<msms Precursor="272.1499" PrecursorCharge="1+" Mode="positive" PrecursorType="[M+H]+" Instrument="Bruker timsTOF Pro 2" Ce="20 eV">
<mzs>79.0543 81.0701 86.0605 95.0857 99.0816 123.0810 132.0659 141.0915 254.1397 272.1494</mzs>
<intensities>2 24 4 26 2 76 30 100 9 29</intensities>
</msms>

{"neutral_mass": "271.1420", "fragments": "254.1397 C13H20NO4+; 141.0915 C8H13O2+; 132.0659 C5H10NO3+; 123.0810 C8H11O+; 95.0857 C7H11+; 86.0605 C4H8NO+; 81.0701 C6H9+", "formula": "C13H21NO5", "groups": "carboxylic acid, amide, morpholine", "smiles": "O=C(CCC1CCC(C)O1)N1CCOCC1C(=O)O", "name": "4-[3-(5-methyloxolan-2-yl)propanoyl]morpholine-3-carboxylic acid"}
